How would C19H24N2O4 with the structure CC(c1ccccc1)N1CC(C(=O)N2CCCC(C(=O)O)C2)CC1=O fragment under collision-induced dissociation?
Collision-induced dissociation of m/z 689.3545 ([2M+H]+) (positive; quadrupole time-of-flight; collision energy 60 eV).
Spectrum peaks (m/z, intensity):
241.1194/100.0 "C11H17N2O4+"; 212.0915/42.5 "C10H14NO4+"; 223.1093/37.1 "C11H15N2O3+"; 105.0707/24.5 "C8H9+"; 184.0974/23.0 "C9H14NO3+"; 166.0876/12.2 "C9H12NO2+"; 130.0860/11.7 "C6H12NO2+"; 112.0764/7.5 "C6H10NO+"; 194.0801/5.9 "C10H12NO3+"; 105.0652/3.5; 224.0935/2.2 "C11H14NO4+"; 224.1052/2.1 "C15H14NO+"
Collision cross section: 245.5
